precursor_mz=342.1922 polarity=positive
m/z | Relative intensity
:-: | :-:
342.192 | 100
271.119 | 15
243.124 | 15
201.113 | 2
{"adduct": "[M+H]+", "neutral_mass": "341.1852", "candidate_formulas": "C18H23N5O2 (-0.7 ppm), C10H25ClFN9O (-1.6 ppm), C15H32FNO2S2 (-2.7 ppm), C13H23F4N5O (+3.1 ppm), C12H29Cl2N7 (-3.6 ppm); 15 CHNOPSFCl formulas within 5 ppm", "formula": "C18H23N5O2", "neutral_losses": "C4H9N (pyrrolidine) to 271.119", "rdbe": "10", "smiles": "O=C(C1CN(c2nccn3nc(C4CC4)cc23)CCO1)N1CCCC1", "instrument": "Orbitrap ID-X", "collision_energy": "NCE 20%"}
